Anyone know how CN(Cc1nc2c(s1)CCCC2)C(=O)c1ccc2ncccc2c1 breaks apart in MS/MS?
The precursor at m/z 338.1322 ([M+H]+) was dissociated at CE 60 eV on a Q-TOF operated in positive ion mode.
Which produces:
# mass/charge | Abund | assignment
128.0497 | 100 | C9H6N+
129.0574 | 94 | C9H7N+
152.0533 | 69 | C8H10NS+
111.0268 | 23 | 
101.0390 | 15 | 
156.0455 | 14 | C10H6NO+
91.0548 | 12 | 
112.0342 | 10 | 
Collision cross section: 185.4
